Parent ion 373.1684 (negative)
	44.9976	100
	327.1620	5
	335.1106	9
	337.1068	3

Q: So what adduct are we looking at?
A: [M+HCOO]-
Q: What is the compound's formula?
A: C18H21FN4O
Q: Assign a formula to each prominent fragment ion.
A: 327.1620 C18H20FN4O-
Q: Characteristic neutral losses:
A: CH2O2 (formic acid from the adduct) to 327.1620
Q: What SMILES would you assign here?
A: C(NC(=O)N1C2CCC1CC(n1cccn1)C2)c1ccc(F)cc1
Q: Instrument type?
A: Orbitrap ID-X
Q: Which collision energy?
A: 20% (normalized)
